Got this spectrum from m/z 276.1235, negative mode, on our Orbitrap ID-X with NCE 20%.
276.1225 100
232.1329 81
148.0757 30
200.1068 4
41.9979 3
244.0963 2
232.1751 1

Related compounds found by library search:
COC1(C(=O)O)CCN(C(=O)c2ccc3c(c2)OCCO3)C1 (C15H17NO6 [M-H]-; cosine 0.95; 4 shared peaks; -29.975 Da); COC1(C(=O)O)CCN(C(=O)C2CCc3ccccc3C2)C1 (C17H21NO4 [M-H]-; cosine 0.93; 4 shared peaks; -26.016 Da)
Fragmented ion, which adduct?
[M-H]-
What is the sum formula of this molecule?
C15H19NO4
Groups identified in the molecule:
carboxylic acid, amide, methoxy, benzene ring, pyrrolidine
Translate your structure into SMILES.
CCc1ccccc1C(=O)N1CCC(OC)(C(=O)O)C1
